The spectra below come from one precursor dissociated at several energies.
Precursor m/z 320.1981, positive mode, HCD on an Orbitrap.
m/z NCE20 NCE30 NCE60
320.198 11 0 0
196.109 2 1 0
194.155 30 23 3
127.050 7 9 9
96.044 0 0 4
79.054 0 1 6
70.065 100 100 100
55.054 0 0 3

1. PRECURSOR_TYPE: [M+H]+
2. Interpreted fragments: 194.155 C12H20NO+; 70.065 C4H8N+
3. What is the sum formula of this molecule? C17H25N3O3
4. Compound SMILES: COc1nccnc1OC1CCN(C(=O)CCC2CCCC2)C1
